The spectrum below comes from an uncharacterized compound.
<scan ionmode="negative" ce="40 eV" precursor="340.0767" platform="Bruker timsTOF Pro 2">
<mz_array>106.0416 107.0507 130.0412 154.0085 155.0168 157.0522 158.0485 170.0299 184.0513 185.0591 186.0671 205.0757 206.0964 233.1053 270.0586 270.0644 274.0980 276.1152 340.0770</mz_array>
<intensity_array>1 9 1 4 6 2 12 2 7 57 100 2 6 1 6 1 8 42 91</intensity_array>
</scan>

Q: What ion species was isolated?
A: [M-H]-
Q: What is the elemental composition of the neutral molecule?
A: C17H15N3O3S
Q: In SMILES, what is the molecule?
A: c1(=O)ccc(-c2cccc(NS(=O)(=O)c3ccc(C)cc3)c2)n[nH]1
